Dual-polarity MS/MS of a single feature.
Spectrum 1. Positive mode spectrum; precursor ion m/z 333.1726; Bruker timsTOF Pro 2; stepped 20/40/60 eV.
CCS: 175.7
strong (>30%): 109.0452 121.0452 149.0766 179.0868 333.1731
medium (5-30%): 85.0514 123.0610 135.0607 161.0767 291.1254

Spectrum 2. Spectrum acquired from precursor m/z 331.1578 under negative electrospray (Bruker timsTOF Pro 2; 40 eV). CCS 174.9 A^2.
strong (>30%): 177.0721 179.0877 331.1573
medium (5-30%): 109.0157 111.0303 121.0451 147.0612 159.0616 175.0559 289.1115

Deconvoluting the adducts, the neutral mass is 332.1653 from 333.1726 as [M+H]+; 332.1651 from 331.1578 as [M-H]-.
Formula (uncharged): C17H21FN4O2. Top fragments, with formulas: from the [M-H]- precursor, 289.1115 C14H14FN4O2-, 179.0877 C11H12FO-, 177.0721 C11H10FO-, 159.0616 C11H8F-, 109.0157 C3HN4O-. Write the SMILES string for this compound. CC(C)n1ncnc1NC(=O)C1(c2ccc(F)cc2)CCOCC1.
